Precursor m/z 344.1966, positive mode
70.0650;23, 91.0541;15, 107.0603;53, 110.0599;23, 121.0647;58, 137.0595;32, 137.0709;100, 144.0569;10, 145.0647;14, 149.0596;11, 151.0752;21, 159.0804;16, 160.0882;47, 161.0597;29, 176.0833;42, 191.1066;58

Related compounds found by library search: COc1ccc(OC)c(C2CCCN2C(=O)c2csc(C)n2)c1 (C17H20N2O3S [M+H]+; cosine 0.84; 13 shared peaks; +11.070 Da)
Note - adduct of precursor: [M+H]+
Neutral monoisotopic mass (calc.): 343.1896
Which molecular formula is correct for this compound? C19H25N3O3
Fragment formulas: 191.1066 C12H15O2+; 137.0709 C7H9N2O+; 121.0647 C8H9O+
What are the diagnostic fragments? 91.0541 = benzyl/tropylium; 70.0650 = pyrrolinium (proline/pyrrolidine immonium)
Enter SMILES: COc1ccc(C2CCCN2Cc2n[nH]c3c2COCC3)c(OC)c1
Instrument: Orbitrap ID-X
Collision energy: 60% (normalized)
